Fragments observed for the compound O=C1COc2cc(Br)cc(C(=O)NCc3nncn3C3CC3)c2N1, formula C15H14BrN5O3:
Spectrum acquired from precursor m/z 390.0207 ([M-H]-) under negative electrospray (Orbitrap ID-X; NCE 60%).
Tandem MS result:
MZ & Abund \\
78.9183 & 100 \\
195.9397 & 3 \\
197.9554 & 45 \\
225.9503 & 9 \\
